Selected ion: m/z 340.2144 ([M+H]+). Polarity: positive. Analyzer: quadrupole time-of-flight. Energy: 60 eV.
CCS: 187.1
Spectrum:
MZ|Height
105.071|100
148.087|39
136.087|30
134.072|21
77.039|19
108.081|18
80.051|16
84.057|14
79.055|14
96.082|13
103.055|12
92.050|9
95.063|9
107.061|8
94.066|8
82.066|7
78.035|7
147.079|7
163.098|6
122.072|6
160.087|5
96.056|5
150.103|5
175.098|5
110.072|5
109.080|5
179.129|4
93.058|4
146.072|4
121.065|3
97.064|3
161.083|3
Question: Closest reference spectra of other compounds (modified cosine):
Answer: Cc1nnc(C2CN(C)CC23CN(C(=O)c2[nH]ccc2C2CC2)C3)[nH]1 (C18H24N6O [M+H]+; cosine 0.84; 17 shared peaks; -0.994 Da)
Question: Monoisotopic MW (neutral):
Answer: 339.2059
Question: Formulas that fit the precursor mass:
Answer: C19H25N5O (+3.6 ppm), C14H31FN3O3P (-4.7 ppm), C19H33NS2 (+5.0 ppm), C15H31ClFN3O2 (-5.2 ppm), C17H35Cl2NO (-7.2 ppm); 20 CHNOPSFCl formulas within 10 ppm
Question: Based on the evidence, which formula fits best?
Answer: C19H25N5O
Question: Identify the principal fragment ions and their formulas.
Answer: 148.087 C8H10N3+; 136.087 C7H10N3+; 105.071 C8H9+
Question: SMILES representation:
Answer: Cc1nnc(C2CN(C)CC23CN(C(=O)Cc2ccccc2C)C3)[nH]1
